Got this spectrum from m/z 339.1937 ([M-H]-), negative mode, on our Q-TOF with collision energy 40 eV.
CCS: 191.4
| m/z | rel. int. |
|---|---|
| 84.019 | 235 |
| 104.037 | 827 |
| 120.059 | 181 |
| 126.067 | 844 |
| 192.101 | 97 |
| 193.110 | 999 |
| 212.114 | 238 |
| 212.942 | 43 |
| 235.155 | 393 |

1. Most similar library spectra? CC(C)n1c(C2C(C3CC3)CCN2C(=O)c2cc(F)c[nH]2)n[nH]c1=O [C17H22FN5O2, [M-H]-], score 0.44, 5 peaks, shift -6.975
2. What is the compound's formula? C18H24N6O
3. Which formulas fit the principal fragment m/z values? 235.155 C12H19N4O-; 193.110 C9H13N4O-; 192.101 C9H12N4O-; 126.067 C5H8N3O-; 104.037 C6H4N2-; 84.019 C2H2N3O-
4. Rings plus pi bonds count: 10
5. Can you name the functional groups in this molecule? tertiary amine, nitrile, pyrrolidine
6. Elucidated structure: CC(C)n1c(C2C(C3CC3)CCN2Cc2cc(C#N)c[nH]2)n[nH]c1=O
